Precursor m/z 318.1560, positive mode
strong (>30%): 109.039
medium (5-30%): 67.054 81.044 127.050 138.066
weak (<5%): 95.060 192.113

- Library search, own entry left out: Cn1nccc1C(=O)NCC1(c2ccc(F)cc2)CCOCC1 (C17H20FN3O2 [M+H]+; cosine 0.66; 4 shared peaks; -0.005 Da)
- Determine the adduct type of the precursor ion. [M+H]+
- If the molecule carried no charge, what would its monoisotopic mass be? 317.1488
- State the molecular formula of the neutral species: C15H19N5O3
- Precursor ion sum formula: C15H20N5O3+
- Structure, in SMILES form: c1ncc(C(=O)N2CCC(Oc3ncc(OC)cn3)CC2)n1C
- MS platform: Orbitrap ID-X
- Collision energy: 60% (normalized)
